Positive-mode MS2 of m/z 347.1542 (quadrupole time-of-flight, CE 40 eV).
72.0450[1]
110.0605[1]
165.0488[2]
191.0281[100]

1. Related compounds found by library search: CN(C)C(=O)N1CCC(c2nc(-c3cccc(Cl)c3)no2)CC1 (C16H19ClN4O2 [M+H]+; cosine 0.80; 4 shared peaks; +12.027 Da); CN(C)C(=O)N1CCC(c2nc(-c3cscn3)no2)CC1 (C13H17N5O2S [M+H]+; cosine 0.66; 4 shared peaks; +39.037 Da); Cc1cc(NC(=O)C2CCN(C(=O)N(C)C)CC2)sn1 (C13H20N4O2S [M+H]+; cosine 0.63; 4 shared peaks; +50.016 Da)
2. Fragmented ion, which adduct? [M+H]+
3. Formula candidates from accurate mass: C17H22N4O2S (+1.7 ppm), C14H20F2N4O4 (+4.8 ppm), C16H26O6S (+5.5 ppm), C16H27Cl2F3 (+7.9 ppm); 70 CHNOPSFCl formulas within 10 ppm
4. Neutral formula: C17H22N4O2S
5. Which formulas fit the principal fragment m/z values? 191.0281 C9H7N2OS+
6. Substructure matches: urea; benzene ring; piperidine; thiazole
7. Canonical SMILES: CN(C)C(=O)N1CCC(C(=O)N=c2sc3ccccc3n2C)CC1
8. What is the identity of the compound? N1,N1-dimethyl-N4-(3-methyl-2,3-dihydro-1,3-benzothiazol-2-ylidene)piperidine-1,4-dicarboxamide
